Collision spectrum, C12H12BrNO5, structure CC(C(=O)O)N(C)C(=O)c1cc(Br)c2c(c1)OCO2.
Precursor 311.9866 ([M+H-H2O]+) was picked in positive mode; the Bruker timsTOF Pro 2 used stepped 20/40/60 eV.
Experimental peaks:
226.935 100 C8H4BrO3+
198.938 12 C7H4BrO2+
142.950 16 C5H4Br+
116.933 5
92.026 4 C6H4O+
